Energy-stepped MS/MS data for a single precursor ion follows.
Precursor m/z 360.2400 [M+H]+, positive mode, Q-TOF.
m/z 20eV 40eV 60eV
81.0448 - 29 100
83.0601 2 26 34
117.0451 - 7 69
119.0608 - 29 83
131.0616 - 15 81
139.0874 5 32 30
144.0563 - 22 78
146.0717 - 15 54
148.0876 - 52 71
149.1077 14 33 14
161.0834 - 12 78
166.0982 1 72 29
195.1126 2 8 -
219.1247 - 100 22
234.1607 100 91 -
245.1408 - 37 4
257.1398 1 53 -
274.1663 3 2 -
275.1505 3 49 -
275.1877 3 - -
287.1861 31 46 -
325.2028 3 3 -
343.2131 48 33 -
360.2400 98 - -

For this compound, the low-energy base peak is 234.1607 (C13H20N3O+) and the high-energy base peak is 81.0448 (C4H5N2+).
Major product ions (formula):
343.2131 C19H27N4O2+; 287.1861 C16H23N4O+; 275.1505 C14H19N4O2+; 257.1398 C14H17N4O+; 245.1408 C13H17N4O+; 234.1607 C13H20N3O+; 166.0982 C8H12N3O+; 149.1077 C9H13N2+
Which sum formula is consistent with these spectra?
C19H29N5O2
Identify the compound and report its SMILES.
COCCn1cc(C2OCCC2NCc2ccnn2C2CCCC2)cn1
